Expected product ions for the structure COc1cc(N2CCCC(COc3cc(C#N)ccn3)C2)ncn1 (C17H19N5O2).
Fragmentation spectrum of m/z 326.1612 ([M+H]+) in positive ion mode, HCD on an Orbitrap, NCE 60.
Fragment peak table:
   mass/charge     I(rel) (%)
       44.0495              6
       59.0603              3
       71.0603              4
       79.0541              6
       81.0697              7
      109.0395              6
      111.0552             34
      137.0709              4
      138.0661             22
      152.0816            100
      164.0818              3
      165.1022              3
      176.0819              3
      178.0975              6
      192.1130              4
      206.1287              9
